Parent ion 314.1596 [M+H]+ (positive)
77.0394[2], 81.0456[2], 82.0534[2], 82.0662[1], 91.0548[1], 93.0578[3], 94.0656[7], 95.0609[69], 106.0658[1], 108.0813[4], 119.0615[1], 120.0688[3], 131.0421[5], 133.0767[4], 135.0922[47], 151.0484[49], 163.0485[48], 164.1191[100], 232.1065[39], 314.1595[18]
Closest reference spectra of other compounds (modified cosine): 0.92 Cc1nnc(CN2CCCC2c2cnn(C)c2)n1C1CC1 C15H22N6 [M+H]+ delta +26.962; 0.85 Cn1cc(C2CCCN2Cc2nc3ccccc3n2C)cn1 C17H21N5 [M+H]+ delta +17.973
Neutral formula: C14H18F3N5
Identify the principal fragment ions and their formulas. 232.1065 C10H13F3N3+, 164.1191 C9H14N3+, 163.0485 C6H6F3N2+, 151.0484 C5H6F3N2+, 135.0922 C8H11N2+, 131.0421 C5H5F2N2+, 95.0609 C5H7N2+, 94.0656 C6H8N+
Which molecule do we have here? 1-methyl-4-(1-{[1-(2,2,2-trifluoroethyl)-1H-imidazol-2-yl]methyl}pyrrolidin-2-yl)-1H-pyrazole
Proposed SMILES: Cn1cc(C2CCCN2Cc2nccn2CC(F)(F)F)cn1
MS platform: Bruker timsTOF Pro 2
CE: 20/40/60 eV combined
CCS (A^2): 166.3
